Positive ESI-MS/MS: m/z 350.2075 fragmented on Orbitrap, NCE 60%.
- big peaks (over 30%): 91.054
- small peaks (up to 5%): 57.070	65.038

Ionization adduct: [M+H]+. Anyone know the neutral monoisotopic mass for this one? 349.2002. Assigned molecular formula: C18H27N3O4. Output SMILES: CC(C)(C)OC(=O)N1CCC(NC(=O)OCc2ccccc2)C(N)C1.
